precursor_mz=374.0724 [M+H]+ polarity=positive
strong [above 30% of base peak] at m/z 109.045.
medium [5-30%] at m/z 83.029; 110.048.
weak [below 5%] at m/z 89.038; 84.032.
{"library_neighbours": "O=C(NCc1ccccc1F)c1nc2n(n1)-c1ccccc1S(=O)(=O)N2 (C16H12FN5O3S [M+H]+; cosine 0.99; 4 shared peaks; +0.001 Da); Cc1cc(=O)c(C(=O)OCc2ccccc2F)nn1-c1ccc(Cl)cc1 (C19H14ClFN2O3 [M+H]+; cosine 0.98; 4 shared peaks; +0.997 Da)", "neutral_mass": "373.0645", "formula": "C16H12FN5O3S", "precursor_ion": "C16H13FN5O3S+", "smiles": "O=C(NCc1ccc(F)cc1)c1nc2n(n1)-c1ccccc1S(=O)(=O)N2", "instrument": "Bruker timsTOF Pro 2", "collision_energy": "60 eV", "ccs": "187.6"}
